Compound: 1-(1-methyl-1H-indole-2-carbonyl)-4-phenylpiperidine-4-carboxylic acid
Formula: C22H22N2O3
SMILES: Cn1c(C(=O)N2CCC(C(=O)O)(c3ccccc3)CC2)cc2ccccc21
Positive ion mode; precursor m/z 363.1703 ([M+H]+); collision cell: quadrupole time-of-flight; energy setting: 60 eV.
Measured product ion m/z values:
77.039:3 89.039:100 91.055:15 103.055:5 105.071:6 115.055:11 117.070:12 127.055:8 128.063:38 130.067:35 131.086:7 141.070:3 143.086:10 144.084:5 145.088:3 158.061:50
Collision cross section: 191.2
